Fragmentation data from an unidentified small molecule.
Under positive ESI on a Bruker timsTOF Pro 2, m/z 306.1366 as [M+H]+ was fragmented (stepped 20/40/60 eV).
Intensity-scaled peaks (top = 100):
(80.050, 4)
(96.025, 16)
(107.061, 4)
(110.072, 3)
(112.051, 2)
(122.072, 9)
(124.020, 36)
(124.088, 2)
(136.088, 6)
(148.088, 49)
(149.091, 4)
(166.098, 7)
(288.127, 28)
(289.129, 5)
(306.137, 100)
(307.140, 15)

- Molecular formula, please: C14H16FN5O2
- Which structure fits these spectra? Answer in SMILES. Cc1n[nH]c(C2CCC(CNC(=O)c3ccncc3F)O2)n1
